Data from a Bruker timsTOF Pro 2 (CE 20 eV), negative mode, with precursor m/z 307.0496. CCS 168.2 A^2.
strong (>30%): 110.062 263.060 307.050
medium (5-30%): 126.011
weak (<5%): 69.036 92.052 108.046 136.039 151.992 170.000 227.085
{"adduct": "[M-H]-", "neutral_losses": "CO2 (carbon dioxide) to 263.060", "formula": "C14H13ClN2O4", "smiles": "Cc1noc(C)c1CC(=O)Nc1cc(C(=O)O)ccc1Cl"}
